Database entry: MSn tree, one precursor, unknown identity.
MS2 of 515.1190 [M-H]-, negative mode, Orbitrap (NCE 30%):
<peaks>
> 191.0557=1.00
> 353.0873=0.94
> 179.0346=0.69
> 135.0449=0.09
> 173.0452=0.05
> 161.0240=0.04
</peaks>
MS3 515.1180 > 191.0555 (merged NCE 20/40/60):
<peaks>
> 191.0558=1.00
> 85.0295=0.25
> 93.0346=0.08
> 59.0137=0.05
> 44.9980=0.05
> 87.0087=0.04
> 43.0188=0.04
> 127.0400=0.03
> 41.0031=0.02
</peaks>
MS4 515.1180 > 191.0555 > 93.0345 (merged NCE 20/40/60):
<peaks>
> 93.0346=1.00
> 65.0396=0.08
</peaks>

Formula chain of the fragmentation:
C25H23O12- -(C18H12O6)-> C7H11O6- -(CH6O5)-> C6H5O-
Q: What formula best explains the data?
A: C25H24O12
Q: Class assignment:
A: Organic oxygen compounds > Organooxygen compounds > Alcohols and polyols
Q: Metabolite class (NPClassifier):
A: Shikimates and Phenylpropanoids > Phenylpropanoids (C6-C3) > Cinnamic acids and derivatives
Q: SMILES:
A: C(=O)(C=Cc1ccc(O)c(O)c1)OC1CC(O)(C(=O)O)CC(OC(=O)C=Cc2ccc(O)c(O)c2)C1O
Q: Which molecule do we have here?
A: Dicaffeoylquinic acid
